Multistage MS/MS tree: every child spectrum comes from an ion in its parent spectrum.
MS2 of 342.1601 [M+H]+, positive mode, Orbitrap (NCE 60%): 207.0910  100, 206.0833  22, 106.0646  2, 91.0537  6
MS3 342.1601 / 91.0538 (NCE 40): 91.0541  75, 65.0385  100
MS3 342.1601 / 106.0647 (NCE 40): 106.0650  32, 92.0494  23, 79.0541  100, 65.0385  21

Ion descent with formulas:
C22H20N3O+, minus C15H13N3O gives C7H7+
C22H20N3O+, minus C15H12N2O gives C7H8N+
{"formula": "C22H19N3O", "smiles": "N(C(=O)Cc1ccccc1)C(c1ccccc1)c1nc2ccccc2[nH]1"}
